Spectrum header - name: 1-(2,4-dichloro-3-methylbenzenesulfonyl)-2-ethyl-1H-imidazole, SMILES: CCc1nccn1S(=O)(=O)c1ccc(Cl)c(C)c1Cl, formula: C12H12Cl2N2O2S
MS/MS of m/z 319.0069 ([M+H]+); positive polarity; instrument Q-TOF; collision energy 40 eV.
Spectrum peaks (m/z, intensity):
strong (>30%): 158.9769 [C7H5Cl2+]
medium (5-30%): 123.0001 [C7H4Cl+] 174.9717 95.0608 [C5H7N2+]
weak (<5%): 146.9769 [C6H5Cl2+] 111.0000 [C6H4Cl+] 222.9387 [C7H5Cl2O2S+] 98.9997 186.9832 132.9615 89.0390 [C7H5+] 206.9436 [C7H5Cl2OS+]
